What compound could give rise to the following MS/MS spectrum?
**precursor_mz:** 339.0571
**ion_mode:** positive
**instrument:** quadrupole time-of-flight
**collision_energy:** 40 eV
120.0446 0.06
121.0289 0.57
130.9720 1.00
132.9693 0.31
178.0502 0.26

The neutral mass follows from [M+H]+ as 339.0571 - 1.0073 = 338.0498 Da.
Taking C15H15ClN2O3S from the 124 candidates at 10 ppm (+1.9 ppm error, RDBE 9).
Formulas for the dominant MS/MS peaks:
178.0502 C9H8NO3+, loss of C6H8ClNS
130.9720 C5H4ClS+, loss of C10H12N2O3
121.0289 C7H5O2+, loss of C8H11ClN2OS
120.0446 C7H6NO+, loss of C8H10ClNO2S
Annotated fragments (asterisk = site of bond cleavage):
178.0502 *C(=O)c1ccc(OCC(N)=O)cc1
130.9720 *Cc1ccc(Cl)s1
121.0289 *Oc1ccc(C(*)=O)cc1
Pretty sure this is 4-(carbamoylmethoxy)-N-[(5-chlorothiophen-2-yl)methyl]-N-methylbenzamide, C15H15ClN2O3S, SMILES c1cc(OCC(N)=O)ccc1C(=O)N(C)Cc1ccc(Cl)s1.
